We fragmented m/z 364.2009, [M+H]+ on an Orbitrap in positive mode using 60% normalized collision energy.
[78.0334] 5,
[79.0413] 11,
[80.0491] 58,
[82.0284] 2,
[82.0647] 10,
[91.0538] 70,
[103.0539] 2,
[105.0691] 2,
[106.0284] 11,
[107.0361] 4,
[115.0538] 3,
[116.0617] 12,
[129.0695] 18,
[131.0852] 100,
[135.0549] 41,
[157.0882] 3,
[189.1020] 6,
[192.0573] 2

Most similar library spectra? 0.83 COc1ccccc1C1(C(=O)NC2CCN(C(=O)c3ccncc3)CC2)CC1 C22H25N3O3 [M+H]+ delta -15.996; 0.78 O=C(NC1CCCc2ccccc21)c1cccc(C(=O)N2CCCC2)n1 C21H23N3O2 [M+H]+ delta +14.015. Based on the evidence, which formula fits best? C22H25N3O2. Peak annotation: 131.0852 C10H11+, 91.0538 C7H7+, 80.0491 C5H6N+. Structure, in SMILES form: Cc1ccccc1C1(C(=O)NC2CCN(C(=O)c3ccncc3)CC2)CC1.
